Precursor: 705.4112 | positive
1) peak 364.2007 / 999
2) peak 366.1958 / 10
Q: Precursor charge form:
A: [2M+Na]+
Q: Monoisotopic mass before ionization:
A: 341.2103
Q: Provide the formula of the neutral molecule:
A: C20H27N3O2
Q: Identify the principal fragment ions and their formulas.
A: 364.2007 C20H27N3NaO2+
Q: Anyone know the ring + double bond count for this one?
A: 9
Q: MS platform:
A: Bruker timsTOF Pro 2
Q: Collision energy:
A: 40 eV
Q: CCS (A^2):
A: 260.8
